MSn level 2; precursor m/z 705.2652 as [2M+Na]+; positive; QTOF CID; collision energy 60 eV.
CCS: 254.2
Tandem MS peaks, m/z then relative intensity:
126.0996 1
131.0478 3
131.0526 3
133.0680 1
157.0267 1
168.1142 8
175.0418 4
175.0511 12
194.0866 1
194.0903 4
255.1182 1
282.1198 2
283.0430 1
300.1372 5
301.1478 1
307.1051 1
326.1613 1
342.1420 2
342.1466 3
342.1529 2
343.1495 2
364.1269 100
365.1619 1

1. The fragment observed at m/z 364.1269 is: C18H19N3NaO4+
2. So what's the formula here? C18H19N3O4
3. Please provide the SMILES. Cc1nc(C2CCCN(C(=O)C3Cc4ccccc4C(=O)O3)C2)no1
4. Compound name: 3-[3-(5-methyl-1,2,4-oxadiazol-3-yl)piperidine-1-carbonyl]-3,4-dihydro-1H-2-benzopyran-1-one
